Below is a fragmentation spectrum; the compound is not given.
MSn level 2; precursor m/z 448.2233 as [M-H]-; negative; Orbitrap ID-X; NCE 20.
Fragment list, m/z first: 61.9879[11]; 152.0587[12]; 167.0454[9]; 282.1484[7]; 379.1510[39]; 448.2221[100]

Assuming [M-H]-, what neutral mass results? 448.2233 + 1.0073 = 449.2306 Da.
How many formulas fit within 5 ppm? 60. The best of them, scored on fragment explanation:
C18H35N5O6S -0.5 ppm, 91%
C13H36ClN9O4S +1.4 ppm, 89%
C26H31N3O4 -2.0 ppm, 100%
C20H36ClN3O6 +2.9 ppm, 91%
Final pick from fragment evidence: C26H31N3O4, at -2.0 ppm, RDBE 13.
Working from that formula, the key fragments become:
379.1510 C21H21N3O4-, loss of C5H9
282.1484 C18H20NO2-, loss of C8H10N2O2
152.0587 C7H8N2O2-, loss of C19H22NO2
These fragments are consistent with Asperversiamide H, C26H31N3O4 (C=CC(C)(C)C1(CC2NC(=O)C3CCCN3C2=O)C(=O)Nc2cc3c(cc21)C=CC(C)(C)O3).
Predicted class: 1-benzopyrans
Taxonomic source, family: Trichocomaceae
